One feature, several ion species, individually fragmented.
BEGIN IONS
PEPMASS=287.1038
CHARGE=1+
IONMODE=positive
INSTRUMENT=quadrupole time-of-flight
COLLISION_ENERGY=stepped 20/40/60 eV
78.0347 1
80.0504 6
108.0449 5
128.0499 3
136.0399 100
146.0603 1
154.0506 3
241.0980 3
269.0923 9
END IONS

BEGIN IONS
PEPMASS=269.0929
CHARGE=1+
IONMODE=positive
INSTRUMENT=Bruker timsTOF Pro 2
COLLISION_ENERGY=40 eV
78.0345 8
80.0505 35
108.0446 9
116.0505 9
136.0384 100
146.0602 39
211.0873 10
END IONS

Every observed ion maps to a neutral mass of 286.0965 from 287.1038 as [M+H]+; 286.0962 from 269.0929 as [M+H-H2O]+.
formula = C15H14N2O4
fragments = from the [M+H-H2O]+ precursor, 211.0873 C13H11N2O+; 146.0602 C9H8NO+; 136.0384 C7H6NO2+; 108.0446 C6H6NO+; 80.0505 C5H6N+
smiles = O=C(O)Cc1ccccc1NC(=O)c1coc(C2CC2)n1
name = 2-[2-(2-cyclopropyl-1,3-oxazole-4-amido)phenyl]acetic acid
